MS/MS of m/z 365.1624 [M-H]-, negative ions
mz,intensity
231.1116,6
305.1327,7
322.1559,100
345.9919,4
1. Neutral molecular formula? C20H22N4O3
2. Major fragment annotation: 322.1559 C19H20N3O2-, 231.1116 C13H15N2O2-
3. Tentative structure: NC(=O)NC(Cc1ccccc1)C(=O)NC1CCN(c2ccccc2)C1=O
4. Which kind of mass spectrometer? Bruker timsTOF Pro 2
5. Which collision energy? stepped 20/40/60 eV
6. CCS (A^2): 198.0
